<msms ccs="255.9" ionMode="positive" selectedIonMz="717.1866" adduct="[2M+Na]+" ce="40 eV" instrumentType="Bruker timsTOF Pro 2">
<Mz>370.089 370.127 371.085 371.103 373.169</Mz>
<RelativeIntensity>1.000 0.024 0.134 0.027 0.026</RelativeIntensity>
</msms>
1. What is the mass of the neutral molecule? 347.0981
2. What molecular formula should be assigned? C15H16F3NO5
